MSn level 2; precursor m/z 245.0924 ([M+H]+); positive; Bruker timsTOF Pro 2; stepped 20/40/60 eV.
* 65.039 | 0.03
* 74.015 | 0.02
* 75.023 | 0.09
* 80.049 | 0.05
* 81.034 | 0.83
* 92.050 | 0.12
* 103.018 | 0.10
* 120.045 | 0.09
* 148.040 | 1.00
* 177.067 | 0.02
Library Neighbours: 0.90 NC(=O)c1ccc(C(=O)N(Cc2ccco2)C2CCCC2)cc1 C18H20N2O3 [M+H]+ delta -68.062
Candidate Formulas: C13H12N2O3 (+1.4 ppm), C11H17O4P (-5.4 ppm), C8H12F4N2O2 (+6.7 ppm), C7H14F2N2O5 (-8.0 ppm), C6H17FN4OS2 (+9.6 ppm); 21 CHNOPSFCl formulas within 10 ppm
Formula: C13H12N2O3
Precursor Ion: C13H13N2O3+
Fragments: 148.040 C8H6NO2+, 120.045 C7H6NO+, 103.018 C7H3O+, 92.050 C6H6N+, 81.034 C5H5O+, 80.049 C5H6N+, 75.023 C6H3+, 65.039 C5H5+
Smiles: NC(=O)c1cccc(C(=O)NCc2ccoc2)c1
